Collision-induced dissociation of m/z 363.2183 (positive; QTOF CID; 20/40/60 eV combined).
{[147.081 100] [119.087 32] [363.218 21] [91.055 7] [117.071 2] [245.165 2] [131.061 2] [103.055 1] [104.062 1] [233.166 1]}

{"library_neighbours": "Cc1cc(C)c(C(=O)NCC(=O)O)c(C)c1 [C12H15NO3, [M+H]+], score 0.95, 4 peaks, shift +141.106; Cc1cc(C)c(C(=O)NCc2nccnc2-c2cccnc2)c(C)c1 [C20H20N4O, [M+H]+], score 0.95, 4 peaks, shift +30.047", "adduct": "[M+H]+", "neutral_mass": "362.2107", "candidate_formulas": "C14H28ClFN8 (+0.2 ppm), C22H26N4O (+1.0 ppm), C9H28F2N10OS (-7.2 ppm), C16H30F4O4 (+8.3 ppm); 38 CHNOPSFCl formulas within 10 ppm", "formula": "C22H26N4O", "precursor_ion": "C22H27N4O+", "fragments": "147.081 C10H11O+; 119.087 C9H11+", "smiles": "Cc1cc(C)c(C(=O)N2CCN(Cc3nc4ccccc4[nH]3)CC2)c(C)c1"}
